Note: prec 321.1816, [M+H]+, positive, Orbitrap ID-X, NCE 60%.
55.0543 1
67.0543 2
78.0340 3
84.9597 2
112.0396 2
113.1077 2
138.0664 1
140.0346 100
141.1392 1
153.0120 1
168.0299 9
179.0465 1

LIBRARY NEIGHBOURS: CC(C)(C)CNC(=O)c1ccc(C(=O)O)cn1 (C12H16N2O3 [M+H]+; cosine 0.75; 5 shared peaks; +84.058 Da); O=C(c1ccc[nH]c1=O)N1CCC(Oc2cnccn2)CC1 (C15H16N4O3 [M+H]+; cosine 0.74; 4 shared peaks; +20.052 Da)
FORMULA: C17H24N2O4
FRAGMENTS: 78.0340 C5H4N+
GROUPS: carboxylic acid, amide, pyridine, piperidine
SMILES: CC(C)CCOC1CCN(C(=O)c2ccc(C(=O)O)cn2)CC1
